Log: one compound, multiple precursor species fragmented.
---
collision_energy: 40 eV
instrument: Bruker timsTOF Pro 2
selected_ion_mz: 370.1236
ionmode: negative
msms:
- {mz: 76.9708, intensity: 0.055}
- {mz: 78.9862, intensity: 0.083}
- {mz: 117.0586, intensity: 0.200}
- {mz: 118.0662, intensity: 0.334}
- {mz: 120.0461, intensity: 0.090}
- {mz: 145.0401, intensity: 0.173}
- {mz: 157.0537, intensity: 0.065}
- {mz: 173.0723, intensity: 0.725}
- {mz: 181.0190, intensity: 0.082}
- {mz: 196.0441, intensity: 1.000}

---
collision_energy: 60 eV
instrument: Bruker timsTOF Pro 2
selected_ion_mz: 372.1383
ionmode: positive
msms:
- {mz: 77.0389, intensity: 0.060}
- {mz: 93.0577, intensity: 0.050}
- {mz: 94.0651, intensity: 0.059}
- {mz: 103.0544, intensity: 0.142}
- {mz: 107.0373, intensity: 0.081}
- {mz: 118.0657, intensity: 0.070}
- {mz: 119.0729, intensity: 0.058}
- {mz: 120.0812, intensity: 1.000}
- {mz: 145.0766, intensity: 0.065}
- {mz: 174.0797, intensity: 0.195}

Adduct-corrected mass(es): 371.1309 from 370.1236 as [M-H]-, 371.1310 from 372.1383 as [M+H]+.
FORMULA	C19H21N3O3S
FRAGMENTS	from the [M-H]- precursor, 196.0441 C9H10NO2S-, 173.0723 C10H9N2O-, 145.0401 C8H5N2O-, 118.0662 C8H8N-, 117.0586 C8H7N-
SMILES	CC(Nc1ccc2oc(C3CC3)nc2c1)c1ccc(NS(C)(=O)=O)cc1
